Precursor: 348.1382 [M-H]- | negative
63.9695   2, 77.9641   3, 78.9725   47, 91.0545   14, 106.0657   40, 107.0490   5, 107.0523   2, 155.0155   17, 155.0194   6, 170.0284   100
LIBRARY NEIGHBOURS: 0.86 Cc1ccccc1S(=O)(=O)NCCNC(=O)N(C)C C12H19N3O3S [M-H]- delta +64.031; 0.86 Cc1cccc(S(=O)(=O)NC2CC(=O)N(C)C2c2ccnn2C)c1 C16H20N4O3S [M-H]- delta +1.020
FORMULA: C17H23N3O3S
SMILES: Cc1ccccc1S(=O)(=O)NCC1CCCOC1c1cnn(C)c1
INSTRUMENT: Bruker timsTOF Pro 2
COLLISION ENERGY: 60 eV
CCS: 199.5
